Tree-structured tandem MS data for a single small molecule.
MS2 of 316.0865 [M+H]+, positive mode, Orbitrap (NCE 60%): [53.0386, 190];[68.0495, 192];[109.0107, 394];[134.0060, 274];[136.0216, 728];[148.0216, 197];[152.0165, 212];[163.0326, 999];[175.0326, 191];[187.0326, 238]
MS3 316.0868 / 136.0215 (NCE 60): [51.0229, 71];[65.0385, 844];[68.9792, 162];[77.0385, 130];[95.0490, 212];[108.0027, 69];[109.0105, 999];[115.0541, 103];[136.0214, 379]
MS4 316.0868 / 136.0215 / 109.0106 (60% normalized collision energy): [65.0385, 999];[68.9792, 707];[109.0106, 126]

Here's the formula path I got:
C14H14N5O2S+, minus C7H8N4O2 gives C7H6NS+, minus CHN gives C6H5S+
Formula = C14H13N5O2S
Smiles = O=C(O)c1cn(C2CCN(c3nc4ccccc4s3)C2)nn1
